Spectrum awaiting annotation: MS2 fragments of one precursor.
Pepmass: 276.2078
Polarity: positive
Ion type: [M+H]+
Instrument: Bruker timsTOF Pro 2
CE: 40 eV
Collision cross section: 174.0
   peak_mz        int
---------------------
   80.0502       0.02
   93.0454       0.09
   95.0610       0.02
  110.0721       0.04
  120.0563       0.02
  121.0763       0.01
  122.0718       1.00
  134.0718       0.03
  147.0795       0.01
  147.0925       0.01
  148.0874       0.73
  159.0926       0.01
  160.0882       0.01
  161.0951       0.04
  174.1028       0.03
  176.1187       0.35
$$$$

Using [M+H]+, the arithmetic 276.2078 - 1.0073 gives 275.2005 Da for M.
Within 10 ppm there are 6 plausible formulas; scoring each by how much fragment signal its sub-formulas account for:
C16H25N3O +2.8 ppm, 100%
C14H30NO2P -3.2 ppm, 97%
C15H30ClNO -3.9 ppm, 94%
C9H22FN9 +8.4 ppm, 22%
Consensus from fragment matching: C16H25N3O (+2.8 ppm error, RDBE 6).
Fragment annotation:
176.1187 C10H14N3+, loss of C6H12O
174.1028 C10H12N3+, loss of C6H14O
148.0874 C8H10N3+, loss of C8H16O
122.0718 C6H8N3+, loss of C10H18O
110.0721 C5H8N3+, loss of C11H18O
93.0454 C5H5N2+, loss of C11H21NO
Suggested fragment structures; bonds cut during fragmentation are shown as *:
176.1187 *C1CCN(c2nccc(C)n2)CC1
174.1028 *C1CCN(c2nccc(C)n2)CC1
110.0721 *N(*)c1nccc(C)n1
93.0454 *c1nccc(C)n1
Record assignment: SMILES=Cc1ccnc(N2CCC(OCC3CCCC3)CC2)n1; formula=C16H25N3O
